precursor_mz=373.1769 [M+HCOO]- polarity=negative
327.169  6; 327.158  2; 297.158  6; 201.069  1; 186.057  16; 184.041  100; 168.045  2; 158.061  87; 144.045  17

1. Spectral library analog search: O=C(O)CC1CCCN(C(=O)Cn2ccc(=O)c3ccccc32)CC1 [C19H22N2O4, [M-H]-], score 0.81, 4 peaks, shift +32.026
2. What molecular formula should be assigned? C19H24N2O3
3. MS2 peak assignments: 184.041 C11H6NO2-, 158.061 C10H8NO-, 144.045 C9H6NO-
4. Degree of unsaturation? 9
5. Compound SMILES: CCCC1(CO)CCN(C(=O)Cn2ccc(=O)c3ccccc32)C1
6. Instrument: Bruker timsTOF Pro 2
7. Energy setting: 40 eV
8. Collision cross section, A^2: 190.0
